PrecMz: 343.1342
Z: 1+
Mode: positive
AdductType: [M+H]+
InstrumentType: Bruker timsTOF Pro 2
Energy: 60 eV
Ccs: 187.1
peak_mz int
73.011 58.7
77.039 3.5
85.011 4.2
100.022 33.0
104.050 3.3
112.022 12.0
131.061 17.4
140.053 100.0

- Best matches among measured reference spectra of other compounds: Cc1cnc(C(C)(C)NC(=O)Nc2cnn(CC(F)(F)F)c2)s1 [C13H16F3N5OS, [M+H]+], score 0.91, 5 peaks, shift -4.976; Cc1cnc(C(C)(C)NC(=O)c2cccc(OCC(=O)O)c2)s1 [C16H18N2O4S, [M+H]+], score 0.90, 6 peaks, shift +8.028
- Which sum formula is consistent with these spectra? C16H18N6OS
- Loss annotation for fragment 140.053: C9H9N5O
- Which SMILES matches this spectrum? Cc1cnc(C(C)(C)NC(=O)Cc2ccc(-n3cnnn3)cc2)s1
